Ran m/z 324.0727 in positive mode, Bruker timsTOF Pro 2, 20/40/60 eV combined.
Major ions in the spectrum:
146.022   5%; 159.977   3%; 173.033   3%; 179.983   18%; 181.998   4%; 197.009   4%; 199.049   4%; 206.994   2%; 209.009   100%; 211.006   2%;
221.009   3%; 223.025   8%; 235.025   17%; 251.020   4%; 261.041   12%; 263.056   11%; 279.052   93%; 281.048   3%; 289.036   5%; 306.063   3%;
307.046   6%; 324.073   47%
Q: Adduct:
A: [M+H]+
Q: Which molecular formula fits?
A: C12H13ClF3N3O2
Q: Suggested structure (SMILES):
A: NC(=O)C1(O)CCCN(c2ncc(C(F)(F)F)cc2Cl)C1
